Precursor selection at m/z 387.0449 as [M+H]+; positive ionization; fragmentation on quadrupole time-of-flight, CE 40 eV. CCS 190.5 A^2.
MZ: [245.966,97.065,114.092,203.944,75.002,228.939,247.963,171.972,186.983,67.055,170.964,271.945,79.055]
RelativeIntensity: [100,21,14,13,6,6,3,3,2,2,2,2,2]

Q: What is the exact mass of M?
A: 386.0371
Q: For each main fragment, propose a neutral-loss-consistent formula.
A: 245.966 C8H6Cl2N3S+, 114.092 C6H12NO+, 97.065 C6H9O+
Q: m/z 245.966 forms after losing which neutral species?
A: C7H11NO2
Q: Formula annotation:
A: C15H16Cl2N4O2S
Q: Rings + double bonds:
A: 9
Q: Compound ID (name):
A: 2-amino-N-[5-(2,6-dichlorophenyl)-1,3,4-thiadiazol-2-yl]-2-(oxan-4-yl)acetamide
Q: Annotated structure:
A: NC(C(=O)Nc1nnc(-c2c(Cl)cccc2Cl)s1)C1CCOCC1
